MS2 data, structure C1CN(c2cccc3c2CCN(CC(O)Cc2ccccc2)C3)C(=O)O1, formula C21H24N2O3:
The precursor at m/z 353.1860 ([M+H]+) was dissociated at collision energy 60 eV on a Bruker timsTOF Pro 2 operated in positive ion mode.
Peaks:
91.0552 999 C7H7+
105.0711 56 C8H9+
115.0549 559 C9H7+
116.0624 297 C9H8+
117.0581 139 C8H7N+
117.0705 286 C9H9+
129.0709 113 C10H9+
130.0658 490 C9H8N+
132.0800 38 C9H10N+
142.0658 82 C10H8N+
143.0737 396 C10H9N+
146.0973 94 C10H12N+
156.0815 221 C11H10N+
158.0968 382 C11H12N+
185.1077 53 C12H13N2+
199.1236 47 C13H15N2+
202.0866 128 C12H12NO2+
215.0822 36 C12H11N2O2+
229.0979 88 C13H13N2O2+
243.1131 103 C14H15N2O2+
